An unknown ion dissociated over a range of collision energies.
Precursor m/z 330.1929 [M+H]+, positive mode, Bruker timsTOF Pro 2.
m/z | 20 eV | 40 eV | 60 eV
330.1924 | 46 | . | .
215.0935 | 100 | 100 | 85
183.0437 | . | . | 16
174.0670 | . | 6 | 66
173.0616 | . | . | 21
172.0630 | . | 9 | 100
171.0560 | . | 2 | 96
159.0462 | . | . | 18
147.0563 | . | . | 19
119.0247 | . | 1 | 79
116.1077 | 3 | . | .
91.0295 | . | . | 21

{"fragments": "215.0935 C11H11N4O+; 174.0670 C9H8N3O+; 171.0560 C10H7N2O+; 147.0563 C8H7N2O+; 119.0247 C6H3N2O+; 91.0295 C5H3N2+", "formula": "C17H23N5O2", "smiles": "Cc1cc(C)n(-c2ccc(NC(=O)N3CCCC(O)C3C)cn2)n1"}
